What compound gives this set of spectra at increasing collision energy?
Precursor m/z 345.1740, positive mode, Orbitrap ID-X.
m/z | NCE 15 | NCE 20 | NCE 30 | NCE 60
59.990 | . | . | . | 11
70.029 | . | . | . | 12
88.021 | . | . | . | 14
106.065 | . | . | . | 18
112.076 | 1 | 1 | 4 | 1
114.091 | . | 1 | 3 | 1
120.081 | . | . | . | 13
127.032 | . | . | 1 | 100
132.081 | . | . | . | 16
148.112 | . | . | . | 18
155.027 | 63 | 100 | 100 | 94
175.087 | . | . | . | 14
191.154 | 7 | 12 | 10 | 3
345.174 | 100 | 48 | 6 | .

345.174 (C18H25N4OS+) rules the low-energy spectrum, and 127.032 (C5H7N2S+) rules the high-energy one.
ADDUCT: [M+H]+
FRAGMENTS: 191.154 C12H19N2+, 175.087 C10H11N2O+, 155.027 C6H7N2OS+, 148.112 C10H14N+, 132.081 C9H10N+, 127.032 C5H7N2S+, 120.081 C8H10N+, 106.065 C7H8N+
FORMULA: C18H24N4OS
SMILES: CCNc1ncc(C(=O)N2CCN(c3ccccc3)CC2CC)s1
